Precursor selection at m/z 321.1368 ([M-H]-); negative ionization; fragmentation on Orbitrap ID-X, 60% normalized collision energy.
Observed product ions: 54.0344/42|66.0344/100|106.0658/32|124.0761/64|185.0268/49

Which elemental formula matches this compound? C17H23ClN2O2
Identify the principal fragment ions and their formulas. 124.0761 C7H10NO-; 66.0344 C4H4N-; 54.0344 C3H4N-
What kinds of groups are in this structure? alcohol, urea, benzene ring, pyrrolidine, aryl chloride
What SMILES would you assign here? CCC(NC(=O)N1C2CCC1C(CO)C2)c1ccc(Cl)cc1
Compound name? N-[1-(4-chlorophenyl)propyl]-2-(hydroxymethyl)-7-azabicyclo[2.2.1]heptane-7-carboxamide
